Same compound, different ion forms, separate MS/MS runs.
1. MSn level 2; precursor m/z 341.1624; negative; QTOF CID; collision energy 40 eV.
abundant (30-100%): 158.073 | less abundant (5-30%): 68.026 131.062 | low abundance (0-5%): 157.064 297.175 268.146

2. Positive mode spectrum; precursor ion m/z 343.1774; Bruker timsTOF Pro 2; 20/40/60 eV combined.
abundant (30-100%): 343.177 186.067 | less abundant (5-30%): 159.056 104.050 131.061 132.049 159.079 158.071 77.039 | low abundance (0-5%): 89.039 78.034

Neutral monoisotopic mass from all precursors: 342.1697 from 341.1624 as [M-H]-, 342.1701 from 343.1774 as [M+H]+.
{"formula": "C18H22N4O3", "fragments": "from the [M+H]+ precursor, 186.067 C10H8N3O+, 159.079 C11H11O+, 158.071 C9H8N3+, 104.050 C7H6N+, 77.039 C6H5+", "smiles": "Cc1cc(C(=O)N2CCCC(CC(=O)O)CC2)ccc1-n1cncn1", "name": "2-{1-[3-methyl-4-(1H-1,2,4-triazol-1-yl)benzoyl]azepan-4-yl}acetic acid"}
